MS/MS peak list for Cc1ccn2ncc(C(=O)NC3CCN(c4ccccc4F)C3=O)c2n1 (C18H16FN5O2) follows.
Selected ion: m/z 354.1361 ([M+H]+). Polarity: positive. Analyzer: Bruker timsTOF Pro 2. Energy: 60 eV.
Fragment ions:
strong [above 30% of base peak] | 160.0510 [C8H6N3O+]
medium [5-30%] | 105.0450; 132.0563
weak [below 5%] | 78.0344
CCS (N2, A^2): 180.8
